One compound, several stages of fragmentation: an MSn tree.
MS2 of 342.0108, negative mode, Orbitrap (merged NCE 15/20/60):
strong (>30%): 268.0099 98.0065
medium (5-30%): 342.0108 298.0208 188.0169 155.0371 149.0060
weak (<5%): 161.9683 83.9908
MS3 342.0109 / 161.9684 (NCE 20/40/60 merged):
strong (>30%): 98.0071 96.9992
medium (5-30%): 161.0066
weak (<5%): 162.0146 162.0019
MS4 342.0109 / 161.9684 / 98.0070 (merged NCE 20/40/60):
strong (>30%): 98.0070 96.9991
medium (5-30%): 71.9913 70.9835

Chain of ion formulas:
C13H12NO6S2-, minus C9H8O4 gives C4H4NO2S2-, minus O2S gives C4H4NS-
Adduct	[M-H]-
Formula	C13H13NO6S2
Smiles	COc1cc(S(=O)(=O)Nc2ccsc2)cc(C(=O)O)c1OC
